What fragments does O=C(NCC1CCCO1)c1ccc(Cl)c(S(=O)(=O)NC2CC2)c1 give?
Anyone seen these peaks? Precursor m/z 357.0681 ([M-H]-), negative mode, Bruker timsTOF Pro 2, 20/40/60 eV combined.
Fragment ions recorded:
63.962:5[O2S-] 64.970:2[HO2S-] 120.012:6[C3H6NO2S-] 130.065:4 173.954:4[C6H3ClO2S-] 185.071:3 193.020:15 194.027:7[C9H8NO2S-] 228.091:45 238.064:11[C12H13ClNO2-] 249.034:7[C11H9N2O3S-] 257.130:3 263.057:3 266.096:29 292.052:11[C13H12N2O4S-] 302.024:5 321.092:100[C15H17N2O4S-] 328.030:19[C13H13ClN2O4S-] 357.069:75[C15H18ClN2O4S-]
CCS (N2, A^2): 181.2
